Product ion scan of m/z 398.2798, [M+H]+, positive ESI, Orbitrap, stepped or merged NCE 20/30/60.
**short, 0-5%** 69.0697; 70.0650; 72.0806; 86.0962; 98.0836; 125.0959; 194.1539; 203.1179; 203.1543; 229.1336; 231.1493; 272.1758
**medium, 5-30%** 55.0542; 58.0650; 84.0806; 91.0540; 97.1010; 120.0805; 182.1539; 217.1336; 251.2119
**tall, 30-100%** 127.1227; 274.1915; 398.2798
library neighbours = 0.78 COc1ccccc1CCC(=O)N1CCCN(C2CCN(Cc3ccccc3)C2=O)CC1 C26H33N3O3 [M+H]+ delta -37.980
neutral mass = 397.2729
formula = C24H35N3O2
fragments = 274.1915 C16H24N3O+; 217.1336 C13H17N2O+; 182.1539 C11H20NO+; 127.1227 C7H15N2+; 97.1010 C7H13+; 91.0540 C7H7+; 58.0650 C3H8N+; 55.0542 C4H7+
smiles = O=C(CC1CCCCC1)N1CCCN(C2CCN(Cc3ccccc3)C2=O)CC1
name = 1-benzyl-3-[4-(2-cyclohexylacetyl)-1,4-diazepan-1-yl]pyrrolidin-2-one
